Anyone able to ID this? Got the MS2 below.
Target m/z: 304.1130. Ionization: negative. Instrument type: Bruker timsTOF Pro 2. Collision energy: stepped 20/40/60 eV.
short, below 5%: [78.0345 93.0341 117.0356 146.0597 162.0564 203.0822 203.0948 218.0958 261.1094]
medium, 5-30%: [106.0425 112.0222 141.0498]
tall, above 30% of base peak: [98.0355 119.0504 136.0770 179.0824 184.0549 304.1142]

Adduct [M-H]- -> M = 304.1130 + 1.0073 = 305.1203 Da
Mass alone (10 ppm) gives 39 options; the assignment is C15H19N3O2S, error +1.6 ppm, RDBE 8.
Fragment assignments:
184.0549 C7H10N3OS-, loss of C8H8O
179.0824 C9H11N2O2-, loss of C6H7NS
141.0498 C6H9N2S-, loss of C9H9NO2
136.0770 C8H10NO-, loss of C7H8N2OS
119.0504 C8H7O-, loss of C7H11N3OS
112.0222 C5H6NS-, loss of C10H12N2O2
93.0341 C6H5O-, loss of C9H13N3OS
Substructures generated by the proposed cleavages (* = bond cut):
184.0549 *NC(=O)NCc1ncc(CC)s1
179.0824 *NC(=O)NCCc1ccc(O)cc1
141.0498 *NCc1ncc(CC)s1
136.0770 *NCCc1ccc(O)cc1
Pretty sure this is CCc1cnc(CNC(=O)NCCc2ccc(O)cc2)s1 - formula checks out as C15H19N3O2S.
